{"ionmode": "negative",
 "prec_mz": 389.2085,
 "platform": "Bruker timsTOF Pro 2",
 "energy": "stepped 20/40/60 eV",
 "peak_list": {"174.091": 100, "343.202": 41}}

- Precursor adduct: [M+HCOO]-
- Candidate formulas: C20H28N2O3 (+0.9 ppm), C17H32ClF3O (+2.7 ppm), C10H29FN8O2S (-4.4 ppm), C15H28F4N2O2 (+4.7 ppm), C12H29FN4O6 (+9.3 ppm); 26 CHNOPSFCl formulas within 10 ppm
- Elemental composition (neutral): C20H28N2O3
- Peak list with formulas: 343.202 C20H27N2O3-, 174.091 C11H12NO-
- What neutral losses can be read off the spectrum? CH2O2 (formic acid from the adduct) to 343.202
- Structure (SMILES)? CCC1(CNC(=O)Cc2cccc(N3CCCC3=O)c2)CCOCC1
